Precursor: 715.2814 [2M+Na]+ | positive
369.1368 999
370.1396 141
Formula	C17H22N4O2S
Precursor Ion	C34H44N8NaO4S2+
Instrument	Bruker timsTOF Pro 2
Collision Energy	40 eV
Ccs	263.8
